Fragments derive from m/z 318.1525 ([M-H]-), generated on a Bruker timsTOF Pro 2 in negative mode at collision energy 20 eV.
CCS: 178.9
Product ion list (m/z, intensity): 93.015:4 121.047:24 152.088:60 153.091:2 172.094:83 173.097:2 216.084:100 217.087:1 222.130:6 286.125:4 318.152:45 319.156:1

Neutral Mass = 319.1595
Precursor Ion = C15H22F2NO4-
Fragments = 286.125 C14H18F2NO3-; 222.130 C13H17FNO-; 216.084 C10H12F2NO2-; 172.094 C9H12F2N-; 121.047 C5H7F2O-
Neutral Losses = CH4O (methanol) to 286.125
Formula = C15H23F2NO4
Rdbe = 4
Groups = ester, amide, alcohol, methoxy
Smiles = COC(=O)C1(NC(=O)C(F)(F)C2(O)CCC2)CCCCCC1
